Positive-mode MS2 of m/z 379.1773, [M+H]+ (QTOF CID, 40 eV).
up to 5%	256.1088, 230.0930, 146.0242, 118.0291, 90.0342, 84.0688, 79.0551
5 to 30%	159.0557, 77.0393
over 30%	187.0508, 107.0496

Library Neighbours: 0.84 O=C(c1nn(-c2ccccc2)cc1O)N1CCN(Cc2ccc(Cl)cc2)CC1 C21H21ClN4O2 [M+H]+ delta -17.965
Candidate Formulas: C21H22N4O3 (+2.2 ppm), C21H22F4N2 (-5.0 ppm), C18H26N4O3S (-6.7 ppm); 88 CHNOPSFCl formulas within 10 ppm
Formula: C21H22N4O3
Smiles: Cc1nnc(-c2cccc(C(=O)N3CCN(Cc4cccc(O)c4)CC3)c2)o1
